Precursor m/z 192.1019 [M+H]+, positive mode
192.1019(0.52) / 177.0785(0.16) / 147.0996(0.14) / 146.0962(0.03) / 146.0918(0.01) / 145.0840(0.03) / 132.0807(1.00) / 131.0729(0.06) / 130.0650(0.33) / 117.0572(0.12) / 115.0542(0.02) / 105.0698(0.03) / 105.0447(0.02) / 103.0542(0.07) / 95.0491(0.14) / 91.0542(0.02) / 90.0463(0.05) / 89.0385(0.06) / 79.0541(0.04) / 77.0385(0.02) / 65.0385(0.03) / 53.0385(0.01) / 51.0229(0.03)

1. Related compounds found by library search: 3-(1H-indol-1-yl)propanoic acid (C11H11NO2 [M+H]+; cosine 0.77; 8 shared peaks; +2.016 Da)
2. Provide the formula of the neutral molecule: C11H13NO2
3. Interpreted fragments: 177.0785 C10H11NO2+, 132.0807 C9H10N+, 131.0729 C9H9N+, 130.0650 C9H8N+, 117.0572 C8H7N+, 103.0542 C8H7+, 90.0463 C7H6+, 89.0385 C7H5+
4. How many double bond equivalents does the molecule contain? 6
5. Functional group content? carboxylic acid, aniline nitrogen, benzene ring
6. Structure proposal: CN1CCc2cc(CC(=O)O)ccc21
7. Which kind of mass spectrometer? Orbitrap ID-X, MSn scans merged into one pseudo-MS2
8. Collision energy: merged NCE 20/40/45/60
